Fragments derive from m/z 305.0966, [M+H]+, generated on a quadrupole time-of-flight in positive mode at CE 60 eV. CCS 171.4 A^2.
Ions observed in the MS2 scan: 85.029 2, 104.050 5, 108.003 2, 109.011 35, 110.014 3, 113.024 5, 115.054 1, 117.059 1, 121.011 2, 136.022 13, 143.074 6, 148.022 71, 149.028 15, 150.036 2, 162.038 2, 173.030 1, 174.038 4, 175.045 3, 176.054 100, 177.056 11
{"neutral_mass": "304.0882", "fragments": "176.054 C10H10NS+; 148.022 C8H6NS+; 136.022 C7H6NS+; 113.024 C5H5O3+; 104.050 C7H6N+", "formula": "C15H16N2O3S", "name": "2-{[3-(1,3-benzothiazol-2-yl)propyl]carbamoyl}cyclopropane-1-carboxylic acid", "smiles": "C1(C(=O)NCCCc2nc3ccccc3s2)CC1C(=O)O"}
